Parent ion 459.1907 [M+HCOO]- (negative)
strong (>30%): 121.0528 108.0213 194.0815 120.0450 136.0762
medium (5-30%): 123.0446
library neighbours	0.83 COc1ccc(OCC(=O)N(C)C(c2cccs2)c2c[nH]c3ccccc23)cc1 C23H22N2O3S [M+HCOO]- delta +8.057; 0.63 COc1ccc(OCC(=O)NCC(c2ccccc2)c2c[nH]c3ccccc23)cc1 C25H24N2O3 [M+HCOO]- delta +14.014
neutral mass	414.1943
formula	C26H26N2O3
fragments	194.0815 C10H12NO3-, 136.0762 C8H10NO-, 123.0446 C7H7O2-, 108.0213 C6H4O2-
smiles	COc1ccc(OCC(=O)N(C)C(c2ccc(C)cc2)c2c[nH]c3ccccc23)cc1
instrument	Orbitrap ID-X, MSn scans merged into one pseudo-MS2
collision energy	stepped or merged NCE 15/20/40/60
